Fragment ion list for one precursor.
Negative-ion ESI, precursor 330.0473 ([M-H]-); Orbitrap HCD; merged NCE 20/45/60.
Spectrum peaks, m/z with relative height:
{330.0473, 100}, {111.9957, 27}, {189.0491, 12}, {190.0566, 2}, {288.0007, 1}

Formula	C16H14ClN3OS
Smiles	CC1CCc2c(sc(NC(=O)c3cccnc3Cl)c2C#N)C1
